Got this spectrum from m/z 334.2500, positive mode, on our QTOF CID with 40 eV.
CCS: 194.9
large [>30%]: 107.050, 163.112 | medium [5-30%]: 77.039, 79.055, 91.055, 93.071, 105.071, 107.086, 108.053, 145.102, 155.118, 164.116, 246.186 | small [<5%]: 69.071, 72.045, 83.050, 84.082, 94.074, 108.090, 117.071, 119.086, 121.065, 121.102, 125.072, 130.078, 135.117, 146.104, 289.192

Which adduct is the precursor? [M+H]+
What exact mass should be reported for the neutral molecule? 333.2416
What's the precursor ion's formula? C19H32N3O2+
Propose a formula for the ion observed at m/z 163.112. C11H15O+
Provide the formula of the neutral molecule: C19H31N3O2
SMILES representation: CC(C)COc1cccc(CN2CCCC(NC(=O)N(C)C)C2)c1
Identity: 3,3-dimethyl-1-(1-{[3-(2-methylpropoxy)phenyl]methyl}piperidin-3-yl)urea
